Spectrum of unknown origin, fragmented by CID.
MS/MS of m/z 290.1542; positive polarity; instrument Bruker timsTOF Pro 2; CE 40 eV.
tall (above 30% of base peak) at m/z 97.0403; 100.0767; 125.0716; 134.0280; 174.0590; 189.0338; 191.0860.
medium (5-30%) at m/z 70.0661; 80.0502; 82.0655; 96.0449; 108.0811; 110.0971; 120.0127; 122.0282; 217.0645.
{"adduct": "[M+H]+", "formula": "C12H23N3O3S", "smiles": "CC(C)N(C)C(=O)N1CCC(N2CCCS2(=O)=O)C1"}
